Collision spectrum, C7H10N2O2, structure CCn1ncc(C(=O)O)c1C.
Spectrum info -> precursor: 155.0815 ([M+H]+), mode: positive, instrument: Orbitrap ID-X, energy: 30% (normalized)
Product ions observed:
```text
42.034 50;
56.049 78;
83.060 1000 C4H7N2+;
109.039 69 C5H5N2O+;
111.091 364 C6H11N2+;
127.050 391 C5H7N2O2+;
137.071 53 C7H9N2O+;
155.081 531 C7H11N2O2+
```
